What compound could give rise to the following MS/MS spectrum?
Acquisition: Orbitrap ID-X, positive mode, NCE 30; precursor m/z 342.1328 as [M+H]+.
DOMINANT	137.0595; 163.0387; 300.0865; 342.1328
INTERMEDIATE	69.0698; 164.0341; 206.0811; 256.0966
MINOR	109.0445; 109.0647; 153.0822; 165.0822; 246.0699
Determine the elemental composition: C19H19NO5. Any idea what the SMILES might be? CC(C)OC(=O)c1ccc(NC(=O)c2ccc3c(c2)OCCO3)cc1.
